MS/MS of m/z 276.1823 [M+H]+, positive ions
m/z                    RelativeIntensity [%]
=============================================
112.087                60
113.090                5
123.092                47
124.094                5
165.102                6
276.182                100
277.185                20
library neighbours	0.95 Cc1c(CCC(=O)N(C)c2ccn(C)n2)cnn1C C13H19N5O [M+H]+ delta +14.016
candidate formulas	C14H21N5O (+1.5 ppm), C14H29NS2 (+3.2 ppm), C12H26N3O2P (-4.5 ppm), C9H21F4N5 (+6.2 ppm), C13H25NO5 (+6.4 ppm); 7 CHNOPSFCl formulas within 10 ppm
formula	C14H21N5O
smiles	Cc1cc(NC(=O)CCc2c(C)nn(C)c2C)n(C)n1
instrument	Bruker timsTOF Pro 2
collision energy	20 eV
ccs	163.8
